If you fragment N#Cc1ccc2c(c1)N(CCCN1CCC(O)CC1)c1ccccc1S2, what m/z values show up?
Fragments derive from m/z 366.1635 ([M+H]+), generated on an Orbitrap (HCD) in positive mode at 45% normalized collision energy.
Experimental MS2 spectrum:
44.049[16] (C2H6N+)
70.065[3] (C4H8N+)
98.096[19] (C6H12N+)
114.091[100] (C6H12NO+)
124.112[3] (C8H14N+)
142.122[68] (C8H16NO+)
205.076[5] (C14H9N2+)
237.048[12] (C14H9N2S+)
